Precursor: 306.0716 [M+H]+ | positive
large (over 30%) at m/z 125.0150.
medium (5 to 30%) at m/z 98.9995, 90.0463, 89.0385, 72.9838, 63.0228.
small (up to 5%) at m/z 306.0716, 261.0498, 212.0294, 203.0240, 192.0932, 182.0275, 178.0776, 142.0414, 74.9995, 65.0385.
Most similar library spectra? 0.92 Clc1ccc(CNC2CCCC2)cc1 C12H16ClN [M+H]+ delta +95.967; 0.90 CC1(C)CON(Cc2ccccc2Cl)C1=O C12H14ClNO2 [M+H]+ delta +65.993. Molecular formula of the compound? C16H16ClNOS. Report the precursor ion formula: C16H17ClNOS+. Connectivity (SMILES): Cc1ccc(SCC(=O)NCc2ccc(Cl)cc2)cc1. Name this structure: N-(4-chlorobenzyl)-2-[(4-methylphenyl)sulfanyl]acetamide. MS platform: Orbitrap ID-X, MSn scans merged into one pseudo-MS2. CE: stepped or merged NCE 15/20/40/60.
